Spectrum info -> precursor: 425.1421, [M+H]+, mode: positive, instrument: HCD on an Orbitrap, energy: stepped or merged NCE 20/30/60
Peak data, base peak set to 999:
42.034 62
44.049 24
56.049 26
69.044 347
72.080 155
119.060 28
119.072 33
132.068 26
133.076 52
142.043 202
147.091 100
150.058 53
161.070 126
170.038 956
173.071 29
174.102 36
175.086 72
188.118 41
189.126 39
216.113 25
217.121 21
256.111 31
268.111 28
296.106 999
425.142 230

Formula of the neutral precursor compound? C17H24N6O3S2. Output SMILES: Cc1nnc(SCC(=O)Nc2ccccc2N2CCN(S(C)(=O)=O)CC2)n1C.
